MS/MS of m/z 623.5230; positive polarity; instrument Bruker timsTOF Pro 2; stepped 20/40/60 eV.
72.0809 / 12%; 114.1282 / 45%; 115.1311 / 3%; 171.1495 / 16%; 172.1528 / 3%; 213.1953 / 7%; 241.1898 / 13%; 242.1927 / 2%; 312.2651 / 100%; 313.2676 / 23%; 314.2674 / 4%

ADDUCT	[2M+H]+
FORMULA	C17H33N3O2
DIAGNOSTIC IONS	72.0809 = valine immonium
GROUPS	amide; secondary amine; pyrrolidine
SMILES	CNC(CC(C)(C)C)C(=O)NC(C(=O)N1CCCC1)C(C)C
